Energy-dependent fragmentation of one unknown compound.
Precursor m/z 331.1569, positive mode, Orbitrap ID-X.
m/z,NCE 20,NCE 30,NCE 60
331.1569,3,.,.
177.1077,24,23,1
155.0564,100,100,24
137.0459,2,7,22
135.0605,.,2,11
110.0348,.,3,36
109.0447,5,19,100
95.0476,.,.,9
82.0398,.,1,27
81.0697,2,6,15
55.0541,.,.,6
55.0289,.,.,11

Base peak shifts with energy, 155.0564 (C5H7N4O2+) first, then 109.0447 (C7H6F+) at the top of the ramp.
adduct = [M+H]+
fragments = 177.1077 C12H14F+; 155.0564 C5H7N4O2+; 137.0459 C5H5N4O+; 135.0605 C9H8F+; 110.0348 C4H4N3O+; 109.0447 C7H6F+; 81.0697 C6H9+
formula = C17H19FN4O2
smiles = O=C(NO)c1cnc(NC2(c3cccc(F)c3)CCCCC2)nc1
